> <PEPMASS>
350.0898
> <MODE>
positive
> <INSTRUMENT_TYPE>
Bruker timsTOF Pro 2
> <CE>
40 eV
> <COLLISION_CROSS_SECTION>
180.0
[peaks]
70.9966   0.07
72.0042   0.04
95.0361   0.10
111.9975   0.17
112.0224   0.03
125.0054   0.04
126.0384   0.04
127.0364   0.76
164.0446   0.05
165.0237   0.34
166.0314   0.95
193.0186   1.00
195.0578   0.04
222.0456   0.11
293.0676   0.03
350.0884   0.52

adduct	[M+H]+
neutral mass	349.0809
formula	C15H13F2N5OS
smiles	Cc1nc(-c2nnc[nH]2)sc1C(=O)N(C)Cc1ccc(F)c(F)c1
